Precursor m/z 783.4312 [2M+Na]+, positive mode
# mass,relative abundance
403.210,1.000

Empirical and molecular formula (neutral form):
C22H28N4O2
What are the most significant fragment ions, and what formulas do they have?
403.210 C22H28N4NaO2+
Which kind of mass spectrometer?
Bruker timsTOF Pro 2
Which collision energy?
60 eV
CCS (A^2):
280.7
